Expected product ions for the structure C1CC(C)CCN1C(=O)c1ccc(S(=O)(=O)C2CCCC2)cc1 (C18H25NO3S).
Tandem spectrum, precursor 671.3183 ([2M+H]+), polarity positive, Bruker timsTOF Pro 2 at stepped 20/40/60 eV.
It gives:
268.1001: 12
336.1633: 100
Ion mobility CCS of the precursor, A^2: 261.8
